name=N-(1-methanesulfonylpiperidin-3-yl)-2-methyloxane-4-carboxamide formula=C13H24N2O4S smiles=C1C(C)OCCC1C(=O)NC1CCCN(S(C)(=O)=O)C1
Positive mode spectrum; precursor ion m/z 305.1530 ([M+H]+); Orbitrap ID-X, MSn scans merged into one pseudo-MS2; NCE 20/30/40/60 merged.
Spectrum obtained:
strong (>30%): 84.0806 162.0583 305.1534 179.0849 127.0752 56.0494
medium (5-30%): 55.0541 81.0697 108.0113 43.0178 83.0728 79.0540
weak (<5%): 78.9847 69.0697 287.1425 99.0803 82.0650 42.0338 69.0333 67.0541
